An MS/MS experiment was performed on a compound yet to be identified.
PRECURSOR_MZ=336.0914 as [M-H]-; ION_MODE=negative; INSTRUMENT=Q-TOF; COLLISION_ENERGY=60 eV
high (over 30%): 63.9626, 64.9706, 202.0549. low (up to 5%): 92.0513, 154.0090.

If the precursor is [M-H]-, then M = 336.0914 + 1.0073 = 337.0987 Da.
Tolerance 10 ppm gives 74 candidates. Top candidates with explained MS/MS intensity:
C16H19NO5S +0.8 ppm, 100%
C9H19N7O3S2 -1.2 ppm, 100%
C11H20ClN5O3S +3.4 ppm, 100%
Although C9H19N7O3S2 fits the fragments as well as C16H19NO5S does, the formula is C16H19NO5S (+0.8 ppm, RDBE 8).
Assign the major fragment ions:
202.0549 C8H12NO3S-, loss of C8H6O2
64.9706 HO2S-, loss of C16H17NO3
63.9626 O2S-, loss of C16H18NO3
Formula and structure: C16H19NO5S; Cc1ccc(S(=O)(=O)N2CC3C4CCC(O4)C3C2)cc1C(=O)O
